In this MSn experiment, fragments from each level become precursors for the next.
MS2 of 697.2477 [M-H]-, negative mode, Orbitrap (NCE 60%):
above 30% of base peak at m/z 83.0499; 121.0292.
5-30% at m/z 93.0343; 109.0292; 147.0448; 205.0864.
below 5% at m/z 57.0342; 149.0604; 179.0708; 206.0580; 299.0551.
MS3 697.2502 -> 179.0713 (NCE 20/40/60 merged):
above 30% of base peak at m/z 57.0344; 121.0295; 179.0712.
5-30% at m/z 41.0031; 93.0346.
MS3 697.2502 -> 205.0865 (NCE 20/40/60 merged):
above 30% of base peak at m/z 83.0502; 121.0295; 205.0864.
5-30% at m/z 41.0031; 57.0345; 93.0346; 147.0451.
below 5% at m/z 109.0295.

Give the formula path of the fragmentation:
C36H41O14- -(C26H30O11)-> C10H11O3-
C36H41O14- -(C24H28O11)-> C12H13O3-
Give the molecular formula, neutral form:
C36H42O14
What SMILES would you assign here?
COc1ccc(C=CC(=O)OCC2OC(OC(CCc3ccc(O)c(O)c3)CC(=O)CCc3ccc(O)c(O)c3)C(O)C(O)C2O)cc1OC
